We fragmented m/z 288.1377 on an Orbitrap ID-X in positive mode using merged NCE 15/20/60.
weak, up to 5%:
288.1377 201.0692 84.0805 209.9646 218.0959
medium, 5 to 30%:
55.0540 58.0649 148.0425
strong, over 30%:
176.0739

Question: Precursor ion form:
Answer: [M+H]+
Question: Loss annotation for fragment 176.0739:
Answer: C5H8N2O
Question: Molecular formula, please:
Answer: C12H21N3O3S
Question: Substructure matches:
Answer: tertiary amine
Question: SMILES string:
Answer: CCCc1nc(CN(CC)C2CCS(=O)(=O)C2)no1
